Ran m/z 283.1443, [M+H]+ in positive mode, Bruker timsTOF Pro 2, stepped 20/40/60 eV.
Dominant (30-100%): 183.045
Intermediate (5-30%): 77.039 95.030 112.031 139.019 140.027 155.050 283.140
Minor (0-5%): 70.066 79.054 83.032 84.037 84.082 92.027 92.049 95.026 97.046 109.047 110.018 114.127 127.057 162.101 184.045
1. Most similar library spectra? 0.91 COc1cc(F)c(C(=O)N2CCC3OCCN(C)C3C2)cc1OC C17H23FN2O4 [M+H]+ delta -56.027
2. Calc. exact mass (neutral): 282.1380
3. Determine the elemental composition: C14H19FN2O3
4. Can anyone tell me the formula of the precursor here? C14H20FN2O3+
5. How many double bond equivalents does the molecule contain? 6
6. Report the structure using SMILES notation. COc1cc(F)c(C(=O)N2CCC(N)CC2)cc1OC
